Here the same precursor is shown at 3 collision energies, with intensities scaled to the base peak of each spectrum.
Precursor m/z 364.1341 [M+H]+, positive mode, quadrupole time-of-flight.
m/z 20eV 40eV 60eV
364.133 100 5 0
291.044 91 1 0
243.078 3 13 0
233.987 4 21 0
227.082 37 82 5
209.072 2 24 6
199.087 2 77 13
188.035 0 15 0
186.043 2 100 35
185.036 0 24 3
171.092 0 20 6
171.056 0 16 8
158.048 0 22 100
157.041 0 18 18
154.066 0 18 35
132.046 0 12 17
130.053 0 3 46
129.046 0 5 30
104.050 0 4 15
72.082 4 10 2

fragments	291.044 C13H11N2O4S+, 233.987 C10H4NO4S+, 227.082 C13H11N2O2+, 209.072 C13H9N2O+, 199.087 C12H11N2O+, 186.043 C10H6N2O2+, 185.036 C10H5N2O2+, 171.056 C10H7N2O+
formula	C17H21N3O4S
smiles	N(CC)(CC)S(=O)(=O)c1ccc2nc(O)cc(C(=O)NCC=C)c2c1
